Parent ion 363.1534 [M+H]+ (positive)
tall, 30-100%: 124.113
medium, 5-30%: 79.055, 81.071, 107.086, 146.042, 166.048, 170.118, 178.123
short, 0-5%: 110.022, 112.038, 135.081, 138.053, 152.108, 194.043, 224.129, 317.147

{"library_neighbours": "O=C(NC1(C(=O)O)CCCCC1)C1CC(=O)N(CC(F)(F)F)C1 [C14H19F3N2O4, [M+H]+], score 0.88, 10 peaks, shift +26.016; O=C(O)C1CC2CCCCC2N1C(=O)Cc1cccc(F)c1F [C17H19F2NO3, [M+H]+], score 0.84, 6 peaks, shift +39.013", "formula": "C16H21F3N2O4", "precursor_ion": "C16H22F3N2O4+", "rdbe": "6", "smiles": "O=C(O)C1CC2CCCCC2N1C(=O)C1CC(=O)N(CC(F)(F)F)C1", "instrument": "Bruker timsTOF Pro 2", "collision_energy": "40 eV", "ccs": "179.0"}
